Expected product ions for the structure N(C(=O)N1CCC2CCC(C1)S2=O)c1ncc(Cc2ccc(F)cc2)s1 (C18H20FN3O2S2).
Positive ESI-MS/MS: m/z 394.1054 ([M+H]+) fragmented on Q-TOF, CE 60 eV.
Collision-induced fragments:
77.039	5
79.055	5
85.011	3
85.970	6
89.006	20
91.055	5
93.071	3
97.011	3
98.097	4
109.046	64
111.027	2
113.043	3
133.046	4
138.997	6
148.056	3
153.017	3
165.017	7
180.029	2
209.055	3
235.034	100
CCS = 198.0
